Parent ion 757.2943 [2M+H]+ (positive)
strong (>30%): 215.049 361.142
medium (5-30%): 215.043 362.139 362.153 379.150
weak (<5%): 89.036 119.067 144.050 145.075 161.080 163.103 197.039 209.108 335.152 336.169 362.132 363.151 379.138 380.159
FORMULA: C19H18N6O3
FRAGMENTS: 379.150 C19H19N6O3+; 361.142 C19H17N6O2+; 145.075 C9H9N2+
SMILES: n1(-c2ccccc2)nc(C(=O)O)cc1C(=O)N1CCN(c2ncccn2)CC1
INSTRUMENT: Bruker timsTOF Pro 2
COLLISION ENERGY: 60 eV
CCS: 273.6
